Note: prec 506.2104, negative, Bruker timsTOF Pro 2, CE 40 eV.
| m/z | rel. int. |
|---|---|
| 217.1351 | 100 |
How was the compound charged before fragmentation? [M+HCOO]-
Suggest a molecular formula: C27H28FN3O3
Can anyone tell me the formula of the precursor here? C28H29FN3O5-
Label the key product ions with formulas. 217.1351 C13H17N2O-
Enter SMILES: O=C(NCc1ccccc1)C1CCN(C(=O)NCc2ccccc2Oc2ccc(F)cc2)CC1
